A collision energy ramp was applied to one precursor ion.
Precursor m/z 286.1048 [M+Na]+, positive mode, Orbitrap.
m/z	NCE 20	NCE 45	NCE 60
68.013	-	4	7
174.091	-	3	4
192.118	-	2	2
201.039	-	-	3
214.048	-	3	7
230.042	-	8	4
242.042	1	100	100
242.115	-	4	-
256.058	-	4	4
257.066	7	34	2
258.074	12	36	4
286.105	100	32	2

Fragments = 258.074 C12H13NNaO4+; 257.066 C12H12NNaO4+
Formula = C14H17NO4
Smiles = CC(C)(C)OC(=O)N1Cc2ccccc2C1C(=O)O
